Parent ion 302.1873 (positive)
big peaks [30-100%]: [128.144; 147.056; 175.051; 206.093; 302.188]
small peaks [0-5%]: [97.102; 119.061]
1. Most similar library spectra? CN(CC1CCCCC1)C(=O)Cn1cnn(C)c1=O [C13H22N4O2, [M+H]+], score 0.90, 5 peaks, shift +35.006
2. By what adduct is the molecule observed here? [M+H]+
3. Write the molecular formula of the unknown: C17H23N3O2
4. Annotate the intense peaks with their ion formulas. 206.093 C10H12N3O2+, 175.051 C9H7N2O2+, 147.056 C8H7N2O+
5. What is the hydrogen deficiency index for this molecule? 8
6. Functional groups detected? amide; benzene ring; imidazole
7. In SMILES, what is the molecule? CC1CCC(N(C)C(=O)Cn2c(=O)[nH]c3ccccc32)CC1
8. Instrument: Bruker timsTOF Pro 2
9. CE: 20 eV
10. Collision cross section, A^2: 173.8
